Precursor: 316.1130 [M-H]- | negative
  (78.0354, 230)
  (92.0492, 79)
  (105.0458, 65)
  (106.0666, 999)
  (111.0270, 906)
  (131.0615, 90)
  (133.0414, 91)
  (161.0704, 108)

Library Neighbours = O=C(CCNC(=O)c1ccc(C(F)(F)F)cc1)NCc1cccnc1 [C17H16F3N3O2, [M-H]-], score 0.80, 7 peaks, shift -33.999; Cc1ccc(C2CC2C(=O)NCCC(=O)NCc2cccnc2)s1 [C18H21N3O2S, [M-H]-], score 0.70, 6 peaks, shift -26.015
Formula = C16H19N3O2S
Precursor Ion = C16H18N3O2S-
Fragments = 161.0704 C9H9N2O-; 111.0270 C6H7S-; 78.0354 C5H4N-
Groups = amide, pyridine, thiophene
Smiles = CCc1ccsc1C(=O)NCCC(=O)NCc1cccnc1
Instrument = Bruker timsTOF Pro 2
Collision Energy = 40 eV
Ccs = 174.6
